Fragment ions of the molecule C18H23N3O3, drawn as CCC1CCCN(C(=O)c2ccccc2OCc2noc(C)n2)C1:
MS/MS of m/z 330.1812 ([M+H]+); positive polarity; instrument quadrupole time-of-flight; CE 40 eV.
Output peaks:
Mass	121.0288	217.0614	175.0507	97.0399	120.0212	147.0556	232.1336	93.0339
Abund	100	30	18	5	2	2	2	2
assignment	C7H5O2+	C11H9N2O3+	C9H7N2O2+	C4H5N2O+	-	C8H7N2O+	C14H18NO2+	C6H5O+
